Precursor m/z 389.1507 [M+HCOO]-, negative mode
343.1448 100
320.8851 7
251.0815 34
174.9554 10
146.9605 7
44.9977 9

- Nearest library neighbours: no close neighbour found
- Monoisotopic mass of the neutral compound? 344.1525
- Formula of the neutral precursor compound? C22H20N2O2
- Give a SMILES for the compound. Cc1ccc(C(=O)Nc2cccc(NC(=O)c3ccc(C)cc3)c2)cc1
- Which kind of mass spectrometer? Orbitrap ID-X
- Which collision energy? NCE 15/20/60 merged
